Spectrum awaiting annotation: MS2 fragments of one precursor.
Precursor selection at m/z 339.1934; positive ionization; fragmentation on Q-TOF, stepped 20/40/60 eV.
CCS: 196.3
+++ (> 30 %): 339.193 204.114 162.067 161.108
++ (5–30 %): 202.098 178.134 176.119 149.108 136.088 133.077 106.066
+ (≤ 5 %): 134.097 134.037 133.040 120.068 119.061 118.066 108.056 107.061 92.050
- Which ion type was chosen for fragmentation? [M+H]+
- Which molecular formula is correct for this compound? C18H22N6O
- Give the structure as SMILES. O=C(NCc1ccc(N2CCCC2)nc1)Nc1cnc(C2CC2)nc1
- Common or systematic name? 1-(2-cyclopropylpyrimidin-5-yl)-3-{[6-(pyrrolidin-1-yl)pyridin-3-yl]methyl}urea
